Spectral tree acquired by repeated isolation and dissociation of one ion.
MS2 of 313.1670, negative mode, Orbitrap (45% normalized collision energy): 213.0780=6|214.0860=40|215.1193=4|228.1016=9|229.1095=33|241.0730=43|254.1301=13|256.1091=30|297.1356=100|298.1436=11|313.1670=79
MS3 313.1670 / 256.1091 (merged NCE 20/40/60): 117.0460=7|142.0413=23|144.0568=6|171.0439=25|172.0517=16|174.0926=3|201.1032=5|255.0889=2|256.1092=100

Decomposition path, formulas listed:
C17H21N4O2-, minus C3H7N gives C14H14N3O2-
Q: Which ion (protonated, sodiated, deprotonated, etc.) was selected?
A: [M-H]-
Q: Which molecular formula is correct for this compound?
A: C17H22N4O2
Q: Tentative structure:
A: COc1cc(Nc2ccc(NC(=O)CC(C)C)cc2)nc(C)n1
